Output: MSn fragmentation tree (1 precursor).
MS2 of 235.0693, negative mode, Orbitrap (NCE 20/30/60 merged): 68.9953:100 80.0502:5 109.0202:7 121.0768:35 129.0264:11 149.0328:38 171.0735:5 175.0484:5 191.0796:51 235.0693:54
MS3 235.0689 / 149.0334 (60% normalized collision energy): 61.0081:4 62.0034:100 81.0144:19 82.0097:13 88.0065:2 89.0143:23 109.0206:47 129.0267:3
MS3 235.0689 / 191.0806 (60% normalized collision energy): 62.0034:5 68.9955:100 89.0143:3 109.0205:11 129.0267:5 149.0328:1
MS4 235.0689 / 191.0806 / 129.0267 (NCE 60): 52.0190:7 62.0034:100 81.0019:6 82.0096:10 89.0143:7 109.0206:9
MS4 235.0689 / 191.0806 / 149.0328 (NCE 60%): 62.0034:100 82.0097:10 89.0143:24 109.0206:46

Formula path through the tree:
C9H10F3N2O2-, minus C4H6O2 gives C5H4F3N2-
C9H10F3N2O2-, minus CO2 gives C8H10F3N2-, minus C3H7F gives C5H3F2N2-
C9H10F3N2O2-, minus CO2 gives C8H10F3N2-, minus C3H6 gives C5H4F3N2-
{"adduct": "[M-H]-", "formula": "C9H11F3N2O2", "smiles": "Cc1cn(C(C)(C)C(=O)O)nc1C(F)(F)F"}
